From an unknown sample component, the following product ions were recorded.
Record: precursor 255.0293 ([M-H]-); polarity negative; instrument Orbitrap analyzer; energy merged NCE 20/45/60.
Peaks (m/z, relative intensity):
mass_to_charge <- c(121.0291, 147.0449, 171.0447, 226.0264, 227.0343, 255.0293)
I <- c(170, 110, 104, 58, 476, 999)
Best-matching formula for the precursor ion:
C14H7O5-
Product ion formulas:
227.0343 C13H7O4-, 226.0264 C13H6O4-, 121.0291 C7H5O2-
Provide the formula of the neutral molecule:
C14H8O5
Equivalents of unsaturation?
11
Based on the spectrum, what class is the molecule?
Anthraquinones
Natural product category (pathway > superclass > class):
Polyketides > Polycyclic aromatic polyketides
Report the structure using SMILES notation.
O=C1c2ccccc2C(=O)c2c(O)c(O)cc(O)c21
What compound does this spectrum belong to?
Purpurin
Family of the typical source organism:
Rubiaceae
